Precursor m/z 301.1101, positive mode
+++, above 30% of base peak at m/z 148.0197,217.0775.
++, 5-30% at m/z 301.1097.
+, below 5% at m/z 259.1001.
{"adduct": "[M+H]+", "neutral_mass": "300.1023", "formula": "C15H13FN4O2", "smiles": "n1c(C2CCCN2C(=O)c2ccc(F)c(C#N)c2)noc1C", "instrument": "Bruker timsTOF Pro 2", "collision_energy": "20 eV", "ccs": "169.5"}
